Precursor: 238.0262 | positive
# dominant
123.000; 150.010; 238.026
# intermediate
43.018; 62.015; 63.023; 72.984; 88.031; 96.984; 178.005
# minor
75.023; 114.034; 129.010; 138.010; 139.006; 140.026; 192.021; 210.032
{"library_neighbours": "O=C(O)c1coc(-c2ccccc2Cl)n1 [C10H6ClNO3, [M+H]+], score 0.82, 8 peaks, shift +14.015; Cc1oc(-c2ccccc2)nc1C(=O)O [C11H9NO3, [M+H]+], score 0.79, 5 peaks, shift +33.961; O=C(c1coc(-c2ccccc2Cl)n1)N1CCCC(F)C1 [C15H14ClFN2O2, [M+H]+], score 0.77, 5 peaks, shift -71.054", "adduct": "[M+H]+", "formula": "C11H8ClNO3", "fragments": "192.021 C10H7ClNO+; 178.005 C9H5ClNO+; 150.010 C8H5ClN+; 75.023 C6H3+", "smiles": "Cc1oc(-c2ccc(Cl)cc2)nc1C(=O)O", "instrument": "Orbitrap ID-X, MSn scans merged into one pseudo-MS2", "collision_energy": "stepped or merged NCE 20/40/45/60"}
